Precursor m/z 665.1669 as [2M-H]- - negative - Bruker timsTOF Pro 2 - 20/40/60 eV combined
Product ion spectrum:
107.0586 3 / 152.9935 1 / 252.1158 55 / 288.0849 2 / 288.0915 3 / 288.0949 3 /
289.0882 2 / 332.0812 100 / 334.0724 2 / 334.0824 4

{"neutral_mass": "333.0880", "precursor_ion": "C32H31Cl2N6O6-", "fragments": "332.0812 C16H15ClN3O3-", "formula": "C16H16ClN3O3", "rdbe": "10", "groups": "carboxylic acid, amide, benzene ring, pyrimidine, aryl chloride", "smiles": "Cc1ncc(C(=O)Nc2ccc(Cl)c(C(=O)O)c2)c(C(C)C)n1"}
